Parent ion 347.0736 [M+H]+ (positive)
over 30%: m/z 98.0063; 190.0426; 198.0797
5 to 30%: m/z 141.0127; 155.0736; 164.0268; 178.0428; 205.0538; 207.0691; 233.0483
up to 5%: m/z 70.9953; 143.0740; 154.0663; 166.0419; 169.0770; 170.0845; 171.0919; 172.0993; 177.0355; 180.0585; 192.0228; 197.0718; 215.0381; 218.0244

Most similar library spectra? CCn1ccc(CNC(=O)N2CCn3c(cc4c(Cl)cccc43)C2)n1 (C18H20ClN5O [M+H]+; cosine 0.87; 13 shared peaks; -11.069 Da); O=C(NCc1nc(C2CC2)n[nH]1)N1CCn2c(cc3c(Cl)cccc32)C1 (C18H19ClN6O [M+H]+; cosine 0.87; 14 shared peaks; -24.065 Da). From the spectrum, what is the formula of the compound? C16H15ClN4OS. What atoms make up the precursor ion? C16H16ClN4OS+. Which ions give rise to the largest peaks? 233.0483 C12H10ClN2O+, 164.0268 C9H7ClN+, 98.0063 C4H4NS+. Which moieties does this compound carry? urea; benzene ring; indole; thiazole; aryl chloride. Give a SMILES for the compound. C(=O)(NCc1cscn1)N1CCn2c(cc3c(Cl)cccc32)C1. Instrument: Bruker timsTOF Pro 2. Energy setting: 40 eV. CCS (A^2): 179.8.
